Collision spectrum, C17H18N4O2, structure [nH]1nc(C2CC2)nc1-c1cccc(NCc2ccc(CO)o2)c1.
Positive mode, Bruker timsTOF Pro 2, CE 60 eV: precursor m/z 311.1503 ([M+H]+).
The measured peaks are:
90.0346	70	C6H4N+
115.0550	40
117.0457	30
128.0625	38
130.0647	42
141.0581	35	C10H7N+
142.0527	31	C9H6N2+
142.0659	29	C10H8N+
154.0661	54	C11H8N+
155.0617	34	C10H7N2+
156.0822	25	C11H10N+
168.0553	76	C10H6N3+
173.0953	100
181.0776	33
184.0878	35	C11H10N3+
199.1005	32	C11H11N4+
